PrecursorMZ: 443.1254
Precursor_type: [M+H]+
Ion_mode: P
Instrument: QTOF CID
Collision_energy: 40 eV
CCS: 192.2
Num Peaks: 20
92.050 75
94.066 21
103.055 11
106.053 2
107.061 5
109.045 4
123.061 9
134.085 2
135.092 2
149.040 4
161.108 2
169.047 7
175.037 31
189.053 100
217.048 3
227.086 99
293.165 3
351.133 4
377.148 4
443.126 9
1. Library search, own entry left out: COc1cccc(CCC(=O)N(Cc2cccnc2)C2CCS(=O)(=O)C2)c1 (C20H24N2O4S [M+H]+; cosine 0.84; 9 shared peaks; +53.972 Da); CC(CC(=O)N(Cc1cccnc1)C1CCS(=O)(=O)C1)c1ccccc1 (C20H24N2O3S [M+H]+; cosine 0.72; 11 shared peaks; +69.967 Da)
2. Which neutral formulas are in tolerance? C20H21F3N2O4S (+1.6 ppm), C11H20F5N6O5P (+6.4 ppm), C20H27ClN2O3S2 (+6.7 ppm), C14H26F4N2O5S2 (-8.6 ppm), C21H14N8O4 (+9.8 ppm); 304 CHNOPSFCl formulas within 10 ppm
3. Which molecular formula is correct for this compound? C20H21F3N2O4S
4. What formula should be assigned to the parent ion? C20H22F3N2O4S+
5. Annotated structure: O=C(CCc1ccccc1OC(F)(F)F)N(Cc1cccnc1)C1CCS(=O)(=O)C1
